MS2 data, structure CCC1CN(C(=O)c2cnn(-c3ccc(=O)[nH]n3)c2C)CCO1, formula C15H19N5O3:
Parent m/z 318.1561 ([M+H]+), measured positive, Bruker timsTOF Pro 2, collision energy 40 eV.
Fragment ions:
# m/z, Abund, Annotation
146.048, 0.10, 
148.051, 0.18, C7H6N3O+
175.061, 0.03, C8H7N4O+
203.057, 1.00, C9H7N4O2+
Ion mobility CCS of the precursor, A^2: 179.1
